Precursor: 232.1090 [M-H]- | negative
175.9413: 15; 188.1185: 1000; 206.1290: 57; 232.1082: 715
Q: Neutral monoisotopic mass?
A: 233.1164
Q: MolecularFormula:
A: C12H15N3O2
Q: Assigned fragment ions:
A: 188.1185 C11H14N3-
Q: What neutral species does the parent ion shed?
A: CO2 (carbon dioxide) to 188.1185
Q: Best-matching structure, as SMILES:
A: Cn1nc(C(C)(C)C)c2cc(C(=O)O)cnc21
Q: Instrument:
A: Orbitrap ID-X
Q: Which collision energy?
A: NCE 20
